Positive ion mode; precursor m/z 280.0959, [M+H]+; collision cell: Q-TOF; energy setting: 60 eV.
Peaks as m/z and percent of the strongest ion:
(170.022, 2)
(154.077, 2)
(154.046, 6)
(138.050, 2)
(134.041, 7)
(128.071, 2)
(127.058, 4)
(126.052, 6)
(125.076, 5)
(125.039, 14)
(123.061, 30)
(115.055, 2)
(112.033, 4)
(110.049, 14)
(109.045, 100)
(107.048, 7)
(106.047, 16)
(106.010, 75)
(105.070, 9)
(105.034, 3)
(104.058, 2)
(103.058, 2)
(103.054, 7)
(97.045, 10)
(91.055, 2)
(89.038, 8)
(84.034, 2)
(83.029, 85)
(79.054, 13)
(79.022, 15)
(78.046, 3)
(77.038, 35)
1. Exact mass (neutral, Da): 279.0882
2. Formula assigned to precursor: C12H14F4NO2+
3. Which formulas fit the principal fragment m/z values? 123.061 C8H8F+, 109.045 C7H6F+, 106.010 C3H2F2NO+, 83.029 C5H4F+, 77.038 C6H5+
4. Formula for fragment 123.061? C8H8F+
5. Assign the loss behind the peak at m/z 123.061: C4H6F3NO2
6. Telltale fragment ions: 109.045 = fluorobenzyl, 77.038 = phenyl
7. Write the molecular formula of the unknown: C12H13F4NO2
8. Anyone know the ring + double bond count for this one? 5
9. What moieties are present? amide, benzene ring, trifluoromethyl, aryl fluoride
10. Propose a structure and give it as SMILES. Cc1ccc(F)c(OC(C)C(=O)NCC(F)(F)F)c1
11. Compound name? 2-(2-fluoro-5-methylphenoxy)-N-(2,2,2-trifluoroethyl)propanamide
